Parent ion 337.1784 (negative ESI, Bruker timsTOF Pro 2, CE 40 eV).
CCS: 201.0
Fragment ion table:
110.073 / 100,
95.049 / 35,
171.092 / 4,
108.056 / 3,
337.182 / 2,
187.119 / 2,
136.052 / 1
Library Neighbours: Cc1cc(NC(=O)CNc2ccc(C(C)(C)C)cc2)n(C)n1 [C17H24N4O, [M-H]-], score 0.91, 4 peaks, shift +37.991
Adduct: [M-H]-
Candidate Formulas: C18H22N6O (+0.5 ppm), C15H23FN6O2 (-2.9 ppm), C16H32FO2PS (+3.6 ppm), C15H26N6OS (-9.5 ppm); 35 CHNOPSFCl formulas within 10 ppm
Formula: C18H22N6O
Fragments: 171.092 C11H11N2-; 110.073 C5H8N3-
Smiles: c1(C)cc(NC(=O)CNc2cc(C)n(-c3ccc(C)cc3)n2)n(C)n1
